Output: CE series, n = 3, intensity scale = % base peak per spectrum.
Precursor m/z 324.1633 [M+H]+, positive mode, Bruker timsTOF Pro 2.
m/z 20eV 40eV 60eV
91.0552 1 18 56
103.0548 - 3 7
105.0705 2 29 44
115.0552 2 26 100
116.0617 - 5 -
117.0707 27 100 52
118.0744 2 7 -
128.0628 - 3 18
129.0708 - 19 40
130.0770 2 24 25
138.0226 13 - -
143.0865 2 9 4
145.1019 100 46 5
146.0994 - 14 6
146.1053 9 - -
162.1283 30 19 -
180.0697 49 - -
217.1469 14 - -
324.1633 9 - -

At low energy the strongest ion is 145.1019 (C11H13+), but at high energy 115.0552 (C9H7+) outgrows it.
Fragments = 217.1469 C14H19NO+, 180.0697 C6H14NO3S+, 162.1283 C11H16N+, 145.1019 C11H13+, 138.0226 C3H8NO3S+, 130.0770 C10H10+, 129.0708 C10H9+, 128.0628 C10H8+
Formula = C17H25NO3S
Smiles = Cc1ccccc1C1(CNC(=O)C(C)S(=O)(=O)C(C)C)CC1
